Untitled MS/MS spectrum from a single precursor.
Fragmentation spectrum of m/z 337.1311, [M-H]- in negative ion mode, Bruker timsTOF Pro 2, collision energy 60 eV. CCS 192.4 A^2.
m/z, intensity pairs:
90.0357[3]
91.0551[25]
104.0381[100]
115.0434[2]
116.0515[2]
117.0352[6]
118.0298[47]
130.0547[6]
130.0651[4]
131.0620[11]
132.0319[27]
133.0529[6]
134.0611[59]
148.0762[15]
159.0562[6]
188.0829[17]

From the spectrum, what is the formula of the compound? C18H18N4O3. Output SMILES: c1cc(CNc2nc(-c3cccc(OC)c3)no2)ccc1C(=O)NC.
